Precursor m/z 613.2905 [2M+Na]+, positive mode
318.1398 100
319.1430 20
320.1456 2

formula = C12H20F3N3O2
instrument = Bruker timsTOF Pro 2
collision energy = 20 eV
ccs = 233.8
